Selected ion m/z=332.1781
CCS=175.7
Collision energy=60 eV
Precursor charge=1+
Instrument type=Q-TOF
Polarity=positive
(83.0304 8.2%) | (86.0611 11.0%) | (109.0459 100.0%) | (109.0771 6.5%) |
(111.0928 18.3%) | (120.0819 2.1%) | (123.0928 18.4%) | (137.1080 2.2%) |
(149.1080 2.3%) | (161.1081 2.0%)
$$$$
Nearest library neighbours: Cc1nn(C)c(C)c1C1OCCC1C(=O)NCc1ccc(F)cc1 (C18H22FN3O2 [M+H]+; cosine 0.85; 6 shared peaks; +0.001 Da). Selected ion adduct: [M+H]+. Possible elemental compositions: C11H22FN9S (+1.6 ppm), C12H24F3N3O4 (-3.2 ppm), C18H22FN3O2 (+3.7 ppm), C9H26ClN7O4 (-8.0 ppm), C23H22FN (-8.5 ppm); 36 CHNOPSFCl formulas within 10 ppm. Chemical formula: C18H22FN3O2. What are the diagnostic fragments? 109.0459 = fluorobenzyl. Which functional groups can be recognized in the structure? amide; benzene ring; pyrazole; aryl fluoride. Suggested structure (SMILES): Cc1nn(C)c(C)c1C1OCCC1NC(=O)Cc1ccccc1F. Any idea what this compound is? 2-(2-fluorophenyl)-N-[(2R,3S)-2-(1,3,5-trimethyl-1H-pyrazol-4-yl)oxolan-3-yl]acetamide.
